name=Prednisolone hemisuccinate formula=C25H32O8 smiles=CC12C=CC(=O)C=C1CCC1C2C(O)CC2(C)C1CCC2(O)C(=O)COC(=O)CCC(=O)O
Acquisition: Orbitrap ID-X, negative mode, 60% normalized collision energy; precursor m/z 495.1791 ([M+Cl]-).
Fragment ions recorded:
125.061,55 C7H9O2-;172.053,22 C11H8O2-;187.076,59 C12H11O2-;280.110,85 C18H16O3-;295.133,100 C19H19O3-;311.164,12;313.143,13 C19H21O4-;329.175,29
